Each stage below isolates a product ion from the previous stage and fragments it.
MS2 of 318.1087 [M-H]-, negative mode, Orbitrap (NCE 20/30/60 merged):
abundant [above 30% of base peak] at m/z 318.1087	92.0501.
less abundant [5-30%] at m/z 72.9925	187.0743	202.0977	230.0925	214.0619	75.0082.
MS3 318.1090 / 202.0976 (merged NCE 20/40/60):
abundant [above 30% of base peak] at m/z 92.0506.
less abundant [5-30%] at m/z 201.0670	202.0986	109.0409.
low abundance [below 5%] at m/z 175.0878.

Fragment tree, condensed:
C15H16N3O5-, minus C4H4O4 gives C11H12N3O-
FORMULA: C15H17N3O5
SMILES: Cc1c(NC(=O)COCC(=O)O)c(=O)n(-c2ccccc2)n1C
